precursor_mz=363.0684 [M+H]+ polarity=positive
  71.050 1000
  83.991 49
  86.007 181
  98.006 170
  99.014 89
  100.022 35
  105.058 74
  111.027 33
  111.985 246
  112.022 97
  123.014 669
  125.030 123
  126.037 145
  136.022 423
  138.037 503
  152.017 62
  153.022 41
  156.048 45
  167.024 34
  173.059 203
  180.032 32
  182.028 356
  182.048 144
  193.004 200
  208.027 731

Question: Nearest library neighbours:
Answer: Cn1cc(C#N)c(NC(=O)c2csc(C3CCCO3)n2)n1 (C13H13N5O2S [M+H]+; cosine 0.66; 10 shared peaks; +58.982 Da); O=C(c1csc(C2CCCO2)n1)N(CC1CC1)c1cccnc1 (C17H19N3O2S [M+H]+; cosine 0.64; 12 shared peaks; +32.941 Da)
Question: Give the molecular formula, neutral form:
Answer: C16H15ClN4O2S
Question: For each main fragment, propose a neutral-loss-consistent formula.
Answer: 208.027 C9H7ClN3O+; 123.014 C6H5NS+; 71.050 C4H7O+
Question: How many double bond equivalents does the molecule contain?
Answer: 11
Question: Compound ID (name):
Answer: N-(7-chloro-1-methyl-1H-1,3-benzodiazol-2-yl)-2-(oxolan-2-yl)-1,3-thiazole-4-carboxamide
Question: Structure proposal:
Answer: c1(Cl)cccc2nc(NC(=O)c3csc(C4CCCO4)n3)n(C)c12
Question: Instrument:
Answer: Bruker timsTOF Pro 2
Question: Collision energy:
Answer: 60 eV
Question: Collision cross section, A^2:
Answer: 183.9
